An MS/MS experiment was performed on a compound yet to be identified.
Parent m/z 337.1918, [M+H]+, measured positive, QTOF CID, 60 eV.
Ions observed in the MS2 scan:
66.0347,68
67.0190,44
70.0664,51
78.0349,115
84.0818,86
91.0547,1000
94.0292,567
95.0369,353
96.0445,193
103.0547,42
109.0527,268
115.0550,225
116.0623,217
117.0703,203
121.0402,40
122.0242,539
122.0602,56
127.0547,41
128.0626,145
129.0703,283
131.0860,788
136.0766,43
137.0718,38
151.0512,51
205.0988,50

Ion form [M+H]+; neutral M computed as 337.1918 - 1.0073 = 336.1845.
Candidate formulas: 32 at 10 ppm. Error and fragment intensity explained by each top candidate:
C18H25FN2O3 -1.2 ppm, 100%
C21H24N2O2 +2.2 ppm, 100%
C16H25ClN6 +4.8 ppm, 99%
C18H28N2O2S -7.8 ppm, 100%
Fragment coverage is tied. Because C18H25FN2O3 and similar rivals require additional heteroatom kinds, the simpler C21H24N2O2 is chosen (+2.2 ppm; RDBE 11).
Fragment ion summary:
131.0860 C10H11+, loss of C11H14N2O2
129.0703 C10H9+, loss of C11H16N2O2
122.0242 C6H4NO2+, loss of C15H21N
116.0623 C9H8+, loss of C12H17N2O2
115.0550 C9H7+, loss of C12H18N2O2
109.0527 C6H7NO+, loss of C15H18NO
95.0369 C5H5NO+, loss of C16H20NO
94.0292 C5H4NO+, loss of C16H21NO
91.0547 C7H7+, loss of C14H18N2O2; benzyl/tropylium
Which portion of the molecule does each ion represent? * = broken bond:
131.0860 *C1CCCc2ccccc21
129.0703 *C1CCCc2ccccc21
122.0242 *C(=O)c1cc[nH]c(=O)c1
116.0623 *CCCc1ccccc1*
The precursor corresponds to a C21H24N2O2 species with structure O=C(c1cc[nH]c(=O)c1)N1CCCC1CC1CCCc2ccccc21.
